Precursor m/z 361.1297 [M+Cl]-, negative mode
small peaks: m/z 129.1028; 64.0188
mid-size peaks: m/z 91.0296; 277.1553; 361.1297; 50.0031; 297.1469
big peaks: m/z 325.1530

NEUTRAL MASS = 326.1604
CANDIDATE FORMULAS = C15H18N8O (-0.2 ppm), C16H32Cl2S (+0.4 ppm), C19H25ClF2 (-3.0 ppm), C14H22F4N2O2 (-4.4 ppm), C12H24F2N4O2S (+4.6 ppm); 19 CHNOPSFCl formulas within 5 ppm
FORMULA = C15H18N8O
FRAGMENTS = 325.1530 C15H17N8O-; 91.0296 C5H3N2-; 50.0031 C3N-
RDBE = 11
SMILES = n1(C)cncc1C1CN(C)CC1NC(=O)c1ccn2nnnc2c1
INSTRUMENT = Orbitrap ID-X
COLLISION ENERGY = stepped or merged NCE 15/20/60
